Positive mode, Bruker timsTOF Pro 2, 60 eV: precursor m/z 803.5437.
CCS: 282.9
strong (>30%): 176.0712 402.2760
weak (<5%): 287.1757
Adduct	[2M+H]+
Neutral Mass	401.2678
Formula	C23H35N3O3
Precursor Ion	C46H71N6O6+
Fragments	402.2760 C23H36N3O3+, 287.1757 C17H23N2O2+, 176.0712 C10H10NO2+
Groups	amide, tertiary amine, benzene ring, piperidine, morpholine
Smiles	CC(=O)Nc1cc(C(=O)N2CCC(CCN3CC(C)OC(C)C3)CC2)ccc1C
